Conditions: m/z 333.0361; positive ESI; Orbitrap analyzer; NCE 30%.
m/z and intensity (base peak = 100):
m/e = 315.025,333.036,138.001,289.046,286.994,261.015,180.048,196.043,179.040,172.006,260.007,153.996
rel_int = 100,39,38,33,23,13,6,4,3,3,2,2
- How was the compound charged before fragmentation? [M+H]+
- Uncharged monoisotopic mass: 332.0289
- Which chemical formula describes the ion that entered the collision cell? C15H13N2O3S2+
- Key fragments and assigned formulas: 315.025 C15H11N2O2S2+, 289.046 C14H13N2OS2+, 286.994 C13H7N2O2S2+, 261.015 C12H9N2OS2+, 180.048 C9H10NOS+, 179.040 C9H9NOS+, 138.001 C6H4NOS+
- Assignment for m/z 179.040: C9H9NOS+
- What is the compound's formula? C15H12N2O3S2
- Putative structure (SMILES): CCOc1ccc2nc(Sc3ncccc3C(=O)O)sc2c1
